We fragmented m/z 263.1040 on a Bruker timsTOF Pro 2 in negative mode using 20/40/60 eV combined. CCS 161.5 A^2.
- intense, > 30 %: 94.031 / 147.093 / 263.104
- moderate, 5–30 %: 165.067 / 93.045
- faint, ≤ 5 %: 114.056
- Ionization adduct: [M-H]-
- So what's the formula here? C13H16N2O4
- Structural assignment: CC(Oc1cccnc1)C(=O)N1CCC(C(=O)O)C1
- Identified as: 1-[2-(pyridin-3-yloxy)propanoyl]pyrrolidine-3-carboxylic acid
